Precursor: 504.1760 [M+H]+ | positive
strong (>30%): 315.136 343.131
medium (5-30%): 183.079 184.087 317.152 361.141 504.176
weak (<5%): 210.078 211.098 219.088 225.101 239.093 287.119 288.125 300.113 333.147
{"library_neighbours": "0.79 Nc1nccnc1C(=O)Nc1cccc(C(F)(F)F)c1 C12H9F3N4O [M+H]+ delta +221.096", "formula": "C26H20F3N7O", "name": "NVP-BHG712 isomer", "smiles": "c1c(C(=O)Nc2cccc(C(F)(F)F)c2)ccc(C)c1Nc1nc(-c2cccnc2)nc2nn(C)cc12", "instrument": "Orbitrap ID-X", "collision_energy": "NCE 45"}
